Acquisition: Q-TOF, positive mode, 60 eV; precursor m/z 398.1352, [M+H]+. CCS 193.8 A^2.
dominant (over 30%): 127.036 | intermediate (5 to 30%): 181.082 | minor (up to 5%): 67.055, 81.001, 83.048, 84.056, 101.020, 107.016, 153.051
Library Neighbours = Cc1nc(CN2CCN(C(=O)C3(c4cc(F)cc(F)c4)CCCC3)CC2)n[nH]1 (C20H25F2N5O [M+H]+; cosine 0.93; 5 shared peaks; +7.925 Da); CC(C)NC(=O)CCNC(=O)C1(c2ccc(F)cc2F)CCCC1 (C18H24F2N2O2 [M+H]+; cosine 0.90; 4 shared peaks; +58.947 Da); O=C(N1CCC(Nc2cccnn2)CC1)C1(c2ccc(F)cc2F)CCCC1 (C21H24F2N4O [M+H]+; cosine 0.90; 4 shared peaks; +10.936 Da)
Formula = C18H21F2N3O3S
Precursor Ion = C18H22F2N3O3S+
Fragments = 181.082 C11H11F2+; 153.051 C9H7F2+; 127.036 C7H5F2+; 107.016 C3H7O2S+
Smiles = CS(=O)(=O)CCn1ccc(NC(=O)C2(c3cc(F)cc(F)c3)CCCC2)n1
